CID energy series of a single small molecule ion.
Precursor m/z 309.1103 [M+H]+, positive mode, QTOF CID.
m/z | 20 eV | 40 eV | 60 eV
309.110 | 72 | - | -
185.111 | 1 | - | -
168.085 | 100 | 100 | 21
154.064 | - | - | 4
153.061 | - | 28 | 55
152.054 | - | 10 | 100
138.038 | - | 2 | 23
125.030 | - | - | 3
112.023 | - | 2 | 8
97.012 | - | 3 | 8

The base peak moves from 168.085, C9H14NS+, at the lowest energy to 152.054, C8H10NS+, at the highest.
fragments: 168.085 C9H14NS+; 153.061 C8H11NS+; 152.054 C8H10NS+; 138.038 C7H8NS+
formula: C15H20N2OS2
smiles: CC(NC(=O)Cc1cccs1)c1nc(C(C)(C)C)cs1
name: N-[1-(4-tert-butyl-1,3-thiazol-2-yl)ethyl]-2-(thiophen-2-yl)acetamide
